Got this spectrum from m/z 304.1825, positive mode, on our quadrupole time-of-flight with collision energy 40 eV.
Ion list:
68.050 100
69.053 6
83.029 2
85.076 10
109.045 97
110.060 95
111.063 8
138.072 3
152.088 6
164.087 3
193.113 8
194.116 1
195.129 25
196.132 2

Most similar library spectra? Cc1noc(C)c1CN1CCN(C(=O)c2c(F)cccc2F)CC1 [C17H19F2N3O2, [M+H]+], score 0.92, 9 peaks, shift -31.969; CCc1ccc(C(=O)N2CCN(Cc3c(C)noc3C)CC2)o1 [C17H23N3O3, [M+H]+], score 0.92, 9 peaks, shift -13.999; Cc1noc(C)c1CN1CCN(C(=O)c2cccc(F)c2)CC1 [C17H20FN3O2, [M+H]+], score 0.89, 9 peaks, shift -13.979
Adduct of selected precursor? [M+H]+
What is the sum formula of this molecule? C17H22FN3O
Main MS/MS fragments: 110.060 C6H8NO+; 109.045 C7H6F+; 68.050 C4H6N+
Which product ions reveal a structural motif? 109.045 = fluorobenzyl
Does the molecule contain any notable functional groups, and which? tertiary amine, benzene ring, piperazine, aryl fluoride
Any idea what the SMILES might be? Cc1onc(C)c1CN1CCN(Cc2ccccc2F)CC1
